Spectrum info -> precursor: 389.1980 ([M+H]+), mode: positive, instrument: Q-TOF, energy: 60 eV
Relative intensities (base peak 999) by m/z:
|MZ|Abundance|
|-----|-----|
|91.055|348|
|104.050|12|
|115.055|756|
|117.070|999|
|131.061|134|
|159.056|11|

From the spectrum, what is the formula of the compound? C23H24N4O2
Structure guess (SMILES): O=C(Cn1c(=O)cnc2ccccc21)N1CCN(CC=Cc2ccccc2)CC1
Which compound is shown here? 1-{2-oxo-2-[4-(3-phenylprop-2-en-1-yl)piperazin-1-yl]ethyl}-1,2-dihydroquinoxalin-2-one
